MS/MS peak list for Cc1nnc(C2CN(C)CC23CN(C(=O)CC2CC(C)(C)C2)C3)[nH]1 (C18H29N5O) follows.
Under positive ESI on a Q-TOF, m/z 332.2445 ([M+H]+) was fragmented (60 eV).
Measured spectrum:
Abundant [above 30% of base peak] | 108.081, 134.072, 136.087, 148.087
Less abundant [5-30%] | 80.050, 82.066, 84.056, 96.082
CCS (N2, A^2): 196.2
